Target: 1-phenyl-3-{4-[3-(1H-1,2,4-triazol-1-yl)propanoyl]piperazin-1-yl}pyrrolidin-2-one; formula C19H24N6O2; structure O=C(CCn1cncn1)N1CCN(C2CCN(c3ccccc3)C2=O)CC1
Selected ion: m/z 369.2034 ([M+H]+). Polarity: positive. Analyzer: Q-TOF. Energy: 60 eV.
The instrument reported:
# Major (above 30% of base peak)
106.0657,113.1077
# Moderate (5-30%)
70.0407,77.0393,79.0554,83.0611,84.0689,98.0606,104.0500,110.0846,117.0577,124.0762,130.0655,132.0447,132.0812,158.0608,160.0761,167.1184,173.1080,230.1292
